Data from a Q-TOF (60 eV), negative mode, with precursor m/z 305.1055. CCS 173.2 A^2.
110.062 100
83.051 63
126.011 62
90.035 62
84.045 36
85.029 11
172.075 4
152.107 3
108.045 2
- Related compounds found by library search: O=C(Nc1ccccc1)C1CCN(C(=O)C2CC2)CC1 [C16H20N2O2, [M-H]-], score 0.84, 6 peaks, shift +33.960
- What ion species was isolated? [M-H]-
- Possible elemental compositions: C14H15FN4O3 (-0.1 ppm), C16H19ClN2O2 (-2.4 ppm), C17H22OS2 (+5.1 ppm), C16H18O6 (+8.0 ppm), C12H12F2N8 (-8.2 ppm); 46 CHNOPSFCl formulas within 10 ppm
- Elemental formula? C16H19ClN2O2
- Elemental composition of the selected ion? C16H18ClN2O2-
- Note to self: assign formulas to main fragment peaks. 172.075 C11H10NO-, 126.011 C6H5ClN-, 110.062 C6H8NO-, 90.035 C6H4N-, 84.045 C4H6NO-, 83.051 C5H7O-
- Please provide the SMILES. N1(C(=O)C2CC2)CCCC(C(=O)Nc2ccccc2Cl)C1
- Annotated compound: N-(2-chlorophenyl)-1-cyclopropanecarbonylpiperidine-3-carboxamide
